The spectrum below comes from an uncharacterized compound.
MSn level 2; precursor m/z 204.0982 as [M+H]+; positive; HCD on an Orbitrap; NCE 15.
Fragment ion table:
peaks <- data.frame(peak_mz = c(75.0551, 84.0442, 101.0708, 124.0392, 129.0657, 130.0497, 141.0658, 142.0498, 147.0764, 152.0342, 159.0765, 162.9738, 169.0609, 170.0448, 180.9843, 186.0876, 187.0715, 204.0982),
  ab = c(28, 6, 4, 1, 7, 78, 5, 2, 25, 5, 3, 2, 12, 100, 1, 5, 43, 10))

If [M+H]+ is correct, the neutral compound is 204.0982 - 1.0073 = 203.0909 Da.
Within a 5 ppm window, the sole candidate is C7H13N3O4 (error +1.6 ppm, RDBE 3).
Product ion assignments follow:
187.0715 C7H11N2O4+, loss of ammonia (H3N)
170.0448 C7H8NO4+, loss of H6N2
147.0764 C5H11N2O3+, loss of C2H3NO
130.0497 C5H8NO3+, loss of C2H6N2O
75.0551 C2H7N2O+, loss of pyroglutamic acid (C5H7NO3)
Substructure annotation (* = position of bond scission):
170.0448 *CC(=O)NC(CCC(*)=O)C(=O)O
130.0497 *C(CCC(N)=O)C(=O)O
75.0551 *NC(=O)CN
Result: Glycyl-l-glutamine | C7H13N3O4 | NCC(=O)NC(CCC(N)=O)C(=O)O
Based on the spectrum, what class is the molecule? Amino acids, peptides, and analogues
